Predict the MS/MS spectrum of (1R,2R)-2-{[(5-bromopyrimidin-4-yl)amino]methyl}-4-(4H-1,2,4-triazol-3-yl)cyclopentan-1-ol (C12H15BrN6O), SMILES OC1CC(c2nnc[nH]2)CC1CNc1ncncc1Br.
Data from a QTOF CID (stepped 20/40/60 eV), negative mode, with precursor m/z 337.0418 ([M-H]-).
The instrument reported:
[337.042,1.00] [C12H14BrN6O-]
[171.951,0.59] [C4H3BrN3-]
[92.026,0.32] [C4H2N3-]
[319.031,0.23] [C12H12BrN6-]
[164.082,0.12] [C8H10N3O-]
[78.919,0.12] [Br-]
[162.067,0.09] [C8H8N3O-]
[134.072,0.05] [C7H8N3-]
CCS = 166.8
